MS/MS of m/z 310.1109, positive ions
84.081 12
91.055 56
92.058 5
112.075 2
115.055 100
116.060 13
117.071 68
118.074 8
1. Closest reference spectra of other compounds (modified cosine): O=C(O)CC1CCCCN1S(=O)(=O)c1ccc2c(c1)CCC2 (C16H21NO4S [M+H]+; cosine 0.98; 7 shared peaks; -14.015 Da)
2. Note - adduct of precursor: [M+H]+
3. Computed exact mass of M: 309.1035
4. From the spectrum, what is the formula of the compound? C15H19NO4S
5. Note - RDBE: 7
6. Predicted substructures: carboxylic acid; sulfonamide; benzene ring; piperidine
7. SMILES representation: O=C(O)C1CCCN(S(=O)(=O)C2Cc3ccccc3C2)C1
8. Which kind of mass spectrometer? Bruker timsTOF Pro 2
9. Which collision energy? 60 eV
10. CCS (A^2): 161.2
